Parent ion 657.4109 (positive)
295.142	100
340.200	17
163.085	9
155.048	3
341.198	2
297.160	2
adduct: [2M+Na]+
formula: C18H27N3O2
groups: amide, tertiary amine, benzene ring
smiles: CN(C)C1(C(=O)NC(C)C(=O)NCCC)CCc2ccccc21
instrument: Bruker timsTOF Pro 2
collision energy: 60 eV
ccs: 255.3
